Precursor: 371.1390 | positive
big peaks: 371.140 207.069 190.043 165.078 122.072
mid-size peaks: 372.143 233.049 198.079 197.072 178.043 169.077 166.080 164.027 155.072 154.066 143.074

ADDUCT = [M+H]+
CANDIDATE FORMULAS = C23H18N2O3 (-0.1 ppm), C13H16F2N8O3 (+1.0 ppm), C18H19ClN6O (+2.3 ppm); 107 CHNOPSFCl formulas within 10 ppm
FORMULA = C18H19ClN6O
FRAGMENTS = 207.069 C11H12ClN2+, 190.043 C11H9ClN+, 122.072 C6H8N3+
SMILES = O=C(NCc1nc(C2CC2)n[nH]1)N1CCn2c(cc3c(Cl)cccc32)C1
INSTRUMENT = Bruker timsTOF Pro 2
COLLISION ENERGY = stepped 20/40/60 eV
CCS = 186.3
